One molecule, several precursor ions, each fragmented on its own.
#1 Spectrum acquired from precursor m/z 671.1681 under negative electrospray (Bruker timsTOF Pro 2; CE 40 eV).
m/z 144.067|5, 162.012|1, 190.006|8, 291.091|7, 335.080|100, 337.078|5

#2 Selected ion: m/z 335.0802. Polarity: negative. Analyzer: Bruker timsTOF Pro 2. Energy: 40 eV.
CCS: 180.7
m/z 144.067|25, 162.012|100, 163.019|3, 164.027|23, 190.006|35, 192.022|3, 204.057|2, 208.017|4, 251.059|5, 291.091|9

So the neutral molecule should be 336.0877 from 671.1681 as [2M-H]-, 336.0875 from 335.0802 as [M-H]-.
Which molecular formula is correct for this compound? C16H17ClN2O4. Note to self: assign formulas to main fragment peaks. from the [M-H]- precursor, 291.091 C15H16ClN2O2-; 190.006 C10H5ClNO-; 164.027 C9H7ClN-; 162.012 C9H5ClN-; 144.067 C6H10NO3-. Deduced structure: O=C(O)CC1CN(C(=O)Cc2c[nH]c3cc(Cl)ccc23)CCO1.
